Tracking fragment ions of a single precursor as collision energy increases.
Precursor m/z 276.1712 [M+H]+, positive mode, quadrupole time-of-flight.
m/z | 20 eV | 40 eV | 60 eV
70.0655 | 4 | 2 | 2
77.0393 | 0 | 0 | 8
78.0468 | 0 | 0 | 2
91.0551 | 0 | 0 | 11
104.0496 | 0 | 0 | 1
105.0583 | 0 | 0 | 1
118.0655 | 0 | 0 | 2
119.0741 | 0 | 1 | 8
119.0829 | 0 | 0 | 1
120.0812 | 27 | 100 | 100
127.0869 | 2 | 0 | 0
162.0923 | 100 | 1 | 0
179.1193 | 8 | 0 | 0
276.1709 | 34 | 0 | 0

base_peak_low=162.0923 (C10H12NO+); base_peak_high=120.0812 (C8H10N+)
1. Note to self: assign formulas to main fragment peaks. 162.0923 C10H12NO+, 120.0812 C8H10N+, 91.0551 C7H7+
2. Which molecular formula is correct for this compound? C15H21N3O2
3. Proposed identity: (2S)-N-{[4-(N-methylacetamido)phenyl]methyl}pyrrolidine-2-carboxamide
4. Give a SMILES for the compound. CC(=O)N(C)c1ccc(CNC(=O)C2CCCN2)cc1
